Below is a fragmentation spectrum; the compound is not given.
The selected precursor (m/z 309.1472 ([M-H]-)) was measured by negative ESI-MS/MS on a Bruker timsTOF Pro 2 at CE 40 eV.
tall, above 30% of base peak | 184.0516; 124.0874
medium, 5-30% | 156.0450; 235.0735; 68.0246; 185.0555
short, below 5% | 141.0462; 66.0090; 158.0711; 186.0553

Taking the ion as [M-H]-, the neutral mass is 309.1472 + 1.0073 = 310.1545 Da.
With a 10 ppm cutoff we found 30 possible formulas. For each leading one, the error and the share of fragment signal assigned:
C8H20ClFN10 -0.1 ppm, 91%
C16H18N6O +0.9 ppm, 97%
C11H18F4N6 +5.1 ppm, 95%
C9H23N6O4P +8.5 ppm, 99%
Tied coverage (C16H18N6O / C9H23N6O4P). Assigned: C16H18N6O | +0.9 ppm | RDBE 11
So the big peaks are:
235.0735 C12H7N6-, loss of C4H10O
184.0516 C10H6N3O-, loss of C6H11N3
124.0874 C6H10N3-, loss of C10H7N3O
68.0246 C2H2N3-, loss of C14H15N3O
Annotated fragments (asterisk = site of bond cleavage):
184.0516 *C(=O)Nc1ccccc1-c1cc[nH]n1
124.0874 *c1ncn(C(C)(C)C)n1
68.0246 *c1ncn(*)n1
Candidate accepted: CC(C)(C)n1cnc(C(=O)Nc2ccccc2-c2cc[nH]n2)n1, C16H18N6O.
